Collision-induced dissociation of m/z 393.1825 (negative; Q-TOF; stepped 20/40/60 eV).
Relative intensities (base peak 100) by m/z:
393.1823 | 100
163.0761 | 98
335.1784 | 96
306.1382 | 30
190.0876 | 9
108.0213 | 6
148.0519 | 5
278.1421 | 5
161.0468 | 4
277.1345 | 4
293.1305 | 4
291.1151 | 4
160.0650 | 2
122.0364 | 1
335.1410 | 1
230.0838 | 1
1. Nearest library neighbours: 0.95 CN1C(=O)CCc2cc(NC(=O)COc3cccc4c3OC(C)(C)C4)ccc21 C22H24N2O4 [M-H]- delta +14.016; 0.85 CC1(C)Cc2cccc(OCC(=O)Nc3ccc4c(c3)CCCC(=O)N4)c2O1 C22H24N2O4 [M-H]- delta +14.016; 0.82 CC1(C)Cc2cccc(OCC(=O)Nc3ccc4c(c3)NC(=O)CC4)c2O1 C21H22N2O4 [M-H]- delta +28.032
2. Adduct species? [M-H]-
3. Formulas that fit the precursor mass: C15H28ClFN6O3 (+0.6 ppm), C23H26N2O4 (+1.3 ppm), C13H27FN8O3S (-3.3 ppm), C18H24F2N6O2 (-7.9 ppm); 89 CHNOPSFCl formulas within 10 ppm
4. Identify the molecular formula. C23H26N2O4
5. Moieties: amide; lactam; benzene ring
6. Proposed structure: CCN1C(=O)CCc2cc(NC(=O)COc3cccc4c3OC(C)(C)C4)ccc21
